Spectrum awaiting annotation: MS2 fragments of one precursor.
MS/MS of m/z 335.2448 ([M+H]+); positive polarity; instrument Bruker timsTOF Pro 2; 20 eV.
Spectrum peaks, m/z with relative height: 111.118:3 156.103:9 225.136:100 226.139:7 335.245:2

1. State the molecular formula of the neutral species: C18H30N4O2
2. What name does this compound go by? 2-[(2-ethylcyclohexyl)oxy]-1-{3-[(1H-1,2,4-triazol-1-yl)methyl]piperidin-1-yl}ethan-1-one
3. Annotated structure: CCC1CCCCC1OCC(=O)N1CCCC(Cn2cncn2)C1
